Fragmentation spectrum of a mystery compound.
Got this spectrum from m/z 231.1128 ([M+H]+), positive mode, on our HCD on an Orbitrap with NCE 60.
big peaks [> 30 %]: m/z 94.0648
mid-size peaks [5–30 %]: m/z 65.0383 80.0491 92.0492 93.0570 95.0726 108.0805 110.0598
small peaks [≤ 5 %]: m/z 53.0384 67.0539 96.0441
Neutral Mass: 230.1055
Precursor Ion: C13H15N2O2+
Fragments: 110.0598 C6H8NO+; 108.0805 C7H10N+; 95.0726 C6H9N+; 94.0648 C6H8N+; 93.0570 C6H7N+; 92.0492 C6H6N+; 80.0491 C5H6N+
Formula: C13H14N2O2
Rdbe: 8
Groups: carboxylic acid; pyridine
Smiles: Cc1cc(C(=O)O)c(C)n1Cc1ccccn1
